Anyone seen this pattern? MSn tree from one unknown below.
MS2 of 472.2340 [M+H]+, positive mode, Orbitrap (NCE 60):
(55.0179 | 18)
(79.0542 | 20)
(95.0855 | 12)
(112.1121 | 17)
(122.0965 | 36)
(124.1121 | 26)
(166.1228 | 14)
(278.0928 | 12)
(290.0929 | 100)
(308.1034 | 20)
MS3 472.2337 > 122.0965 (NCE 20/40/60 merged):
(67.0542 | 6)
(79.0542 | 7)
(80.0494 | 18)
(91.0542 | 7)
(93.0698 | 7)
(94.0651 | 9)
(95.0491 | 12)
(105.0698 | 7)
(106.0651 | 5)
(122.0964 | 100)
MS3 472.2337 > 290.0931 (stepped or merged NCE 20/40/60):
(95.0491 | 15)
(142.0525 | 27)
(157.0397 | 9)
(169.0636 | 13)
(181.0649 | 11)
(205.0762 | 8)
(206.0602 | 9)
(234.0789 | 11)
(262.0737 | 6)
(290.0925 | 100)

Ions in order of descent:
C27H30N5O3+ -(C19H18N4O3)-> C8H12N+
C27H30N5O3+ -(C10H18N2O)-> C17H12N3O2+
{"formula": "C27H29N5O3", "class": "Benzenoids > Benzene and substituted derivatives > Diphenylethers", "smiles": "C=CC(=O)N1CCC(C2CCNc3c(C(N)=O)c(-c4ccc(Oc5ccccc5)cc4)nn32)CC1", "name": "Zanubrutinib"}
